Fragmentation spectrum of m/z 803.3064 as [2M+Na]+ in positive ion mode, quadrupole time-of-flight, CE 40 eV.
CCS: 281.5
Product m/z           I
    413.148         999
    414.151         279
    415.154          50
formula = C23H22N2O4
